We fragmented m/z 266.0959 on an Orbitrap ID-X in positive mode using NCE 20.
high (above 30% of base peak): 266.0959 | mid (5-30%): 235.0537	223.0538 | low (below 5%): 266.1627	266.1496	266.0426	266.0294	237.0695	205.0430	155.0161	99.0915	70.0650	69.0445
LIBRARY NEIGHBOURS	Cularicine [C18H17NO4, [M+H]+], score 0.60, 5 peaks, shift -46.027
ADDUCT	[M+H]+
FORMULA	C12H15N3O2S
FRAGMENTS	235.0537 C11H11N2O2S+; 223.0538 C10H11N2O2S+; 70.0650 C4H8N+; 69.0445 C3H5N2+
DIAGNOSTIC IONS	70.0650 = pyrrolinium (proline/pyrrolidine immonium)
SMILES	CN(C1=NS(=O)(=O)c2ccccc21)C1CCNC1
